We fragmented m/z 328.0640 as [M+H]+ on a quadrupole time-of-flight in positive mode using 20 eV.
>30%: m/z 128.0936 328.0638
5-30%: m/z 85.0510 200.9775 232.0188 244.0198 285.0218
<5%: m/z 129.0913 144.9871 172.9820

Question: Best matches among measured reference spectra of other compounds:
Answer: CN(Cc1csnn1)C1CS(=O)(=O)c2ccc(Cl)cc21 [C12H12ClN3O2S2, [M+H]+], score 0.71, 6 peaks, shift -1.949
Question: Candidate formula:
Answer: C12H14ClN5O2S
Question: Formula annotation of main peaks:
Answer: 200.9775 C8H6ClO2S+, 128.0936 C4H10N5+, 85.0510 C2H5N4+
Question: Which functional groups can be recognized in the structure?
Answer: sulfone; tertiary amine; benzene ring; aryl chloride
Question: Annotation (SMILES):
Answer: C(c1nnn(C)n1)N(C)C1CS(=O)(=O)c2ccc(Cl)cc21
